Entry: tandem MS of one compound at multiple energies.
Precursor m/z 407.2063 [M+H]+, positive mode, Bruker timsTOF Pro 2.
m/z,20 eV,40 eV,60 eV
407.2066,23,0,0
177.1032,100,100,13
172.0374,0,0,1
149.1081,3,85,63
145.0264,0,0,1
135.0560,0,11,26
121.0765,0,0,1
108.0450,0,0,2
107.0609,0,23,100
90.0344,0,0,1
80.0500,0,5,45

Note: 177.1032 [C10H13N2O+] is the top peak at low CE, replaced by 107.0609 [C6H7N2+] once the energy is high.
Fragment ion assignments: 177.1032 C10H13N2O+; 135.0560 C7H7N2O+; 107.0609 C6H7N2+; 80.0500 C5H6N+
Candidate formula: C21H25F3N4O
Resolved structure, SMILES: C(C)Cn1ncc(C(=O)NC2CCN(c3ccc(C(F)(F)F)cc3)C2)c1C1CC1
Which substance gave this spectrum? 5-cyclopropyl-1-propyl-N-{1-[4-(trifluoromethyl)phenyl]pyrrolidin-3-yl}-1H-pyrazole-4-carboxamide
